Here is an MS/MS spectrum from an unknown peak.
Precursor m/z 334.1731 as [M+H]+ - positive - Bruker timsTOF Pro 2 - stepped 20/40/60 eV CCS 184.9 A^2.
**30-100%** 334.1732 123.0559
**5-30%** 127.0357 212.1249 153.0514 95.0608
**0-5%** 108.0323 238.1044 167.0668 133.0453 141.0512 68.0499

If [M+H]+ is correct, the neutral compound is 334.1731 - 1.0073 = 333.1658 Da.
Only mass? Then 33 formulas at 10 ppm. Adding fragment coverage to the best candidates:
C13H27N5OS2 +0.4 ppm, 89%
C18H21F2N3O +1.7 ppm, 100%
C15H22F3N3O2 -1.8 ppm, 97%
C15H25F2N3OS -8.5 ppm, 97%
The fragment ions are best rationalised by C18H21F2N3O (delta +1.7 ppm, RDBE 9).
Key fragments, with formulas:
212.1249 C12H16F2N+, loss of C6H6N2O
153.0514 C9H7F2+, loss of C9H15N3O
127.0357 C7H5F2+, loss of C11H17N3O
123.0559 C6H7N2O+, loss of C12H15F2N
95.0608 C5H7N2+, loss of C13H15F2NO
Portions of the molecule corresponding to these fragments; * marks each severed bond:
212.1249 *N1CCC(Cc2cc(F)cc(F)c2)CC1
127.0357 *Cc1cc(F)cc(F)c1
123.0559 *C(=O)c1cn[nH]c1CC
95.0608 *c1cn[nH]c1CC
Spectrum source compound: CCc1[nH]ncc1C(=O)N1CCC(Cc2cc(F)cc(F)c2)CC1, C18H21F2N3O.
